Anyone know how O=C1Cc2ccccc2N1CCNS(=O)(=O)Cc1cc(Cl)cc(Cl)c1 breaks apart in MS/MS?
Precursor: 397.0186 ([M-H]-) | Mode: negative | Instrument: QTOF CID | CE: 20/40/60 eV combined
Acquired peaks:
WEAK (0-5%) at m/z 332.0485,361.0407.
MEDIUM (5-30%) at m/z 131.0378,144.0452,144.9614,145.0526,221.9310,237.9498,333.0559.
STRONG (30-100%) at m/z 132.0450,175.0876,397.0178.
